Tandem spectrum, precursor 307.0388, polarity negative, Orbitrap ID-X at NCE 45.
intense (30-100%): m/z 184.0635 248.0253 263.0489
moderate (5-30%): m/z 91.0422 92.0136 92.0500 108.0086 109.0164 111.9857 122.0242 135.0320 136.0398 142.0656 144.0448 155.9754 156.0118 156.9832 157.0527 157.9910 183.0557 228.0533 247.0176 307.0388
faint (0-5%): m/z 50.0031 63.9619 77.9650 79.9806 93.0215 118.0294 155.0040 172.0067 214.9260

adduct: [M-H]-
neutral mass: 308.0467
precursor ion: C13H11N2O5S-
fragments: 263.0489 C12H11N2O3S-, 248.0253 C11H8N2O3S-, 156.9832 C5H3NO3S-, 155.9754 C5H2NO3S-, 136.0398 C7H6NO2-, 135.0320 C7H5NO2-, 92.0500 C6H6N-, 92.0136 C5H2NO-
neutral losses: CO2 (carbon dioxide) to 263.0489
formula: C13H12N2O5S
rdbe: 9
groups: carboxylic acid, methoxy, aniline nitrogen, sulfonamide, benzene ring, pyridine
smiles: COc1ccc(S(=O)(=O)Nc2ccc(C(=O)O)cc2)cn1
